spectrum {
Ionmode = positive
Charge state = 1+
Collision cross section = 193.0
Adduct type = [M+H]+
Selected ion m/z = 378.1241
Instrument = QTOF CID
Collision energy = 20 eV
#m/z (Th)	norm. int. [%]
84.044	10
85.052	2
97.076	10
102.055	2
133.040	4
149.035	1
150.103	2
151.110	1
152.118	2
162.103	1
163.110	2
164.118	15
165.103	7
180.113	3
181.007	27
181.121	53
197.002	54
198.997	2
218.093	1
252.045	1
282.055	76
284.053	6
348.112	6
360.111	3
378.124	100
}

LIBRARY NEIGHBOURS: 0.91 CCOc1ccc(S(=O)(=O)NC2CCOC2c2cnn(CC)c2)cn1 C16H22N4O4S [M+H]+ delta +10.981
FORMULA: C16H19N5O4S
PRECURSOR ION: C16H20N5O4S+
NEUTRAL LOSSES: CH2O (formaldehyde) to 348.112
SMILES: CCn1cc(C2OCCC2NS(=O)(=O)c2ccc3[nH]c(=O)[nH]c3c2)cn1
